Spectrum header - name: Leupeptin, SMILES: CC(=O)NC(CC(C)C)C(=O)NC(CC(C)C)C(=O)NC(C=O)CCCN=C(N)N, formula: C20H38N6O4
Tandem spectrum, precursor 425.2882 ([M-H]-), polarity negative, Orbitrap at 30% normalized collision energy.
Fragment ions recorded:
Intense [>30%]:
425.2856 383.2674
Moderate [5-30%]:
365.2531 341.2535 284.1960 270.1918 242.1868 228.1700 223.1798 208.1333 154.0868 58.0293
